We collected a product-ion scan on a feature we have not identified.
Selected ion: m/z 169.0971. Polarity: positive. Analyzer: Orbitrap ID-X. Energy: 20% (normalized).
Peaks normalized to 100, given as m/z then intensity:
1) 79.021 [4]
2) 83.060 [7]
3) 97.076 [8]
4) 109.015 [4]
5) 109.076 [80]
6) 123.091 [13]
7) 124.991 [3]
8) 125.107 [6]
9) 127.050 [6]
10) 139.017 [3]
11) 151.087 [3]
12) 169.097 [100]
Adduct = [M+H]+
Formula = C8H12N2O2
Groups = carboxylic acid, pyrazole
Smiles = CC(CC(=O)O)c1cnn(C)c1
